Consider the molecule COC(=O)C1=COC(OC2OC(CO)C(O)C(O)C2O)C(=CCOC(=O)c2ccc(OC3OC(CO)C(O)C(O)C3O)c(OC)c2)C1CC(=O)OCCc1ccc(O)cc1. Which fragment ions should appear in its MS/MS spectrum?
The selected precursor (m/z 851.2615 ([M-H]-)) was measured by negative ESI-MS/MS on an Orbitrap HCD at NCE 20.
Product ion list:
Intense [30-100%]: m/z 167.0348 [C8H7O4-], 291.0861 [C15H15O6-], 315.1227 [C18H19O5-], 359.1122 [C19H19O7-]
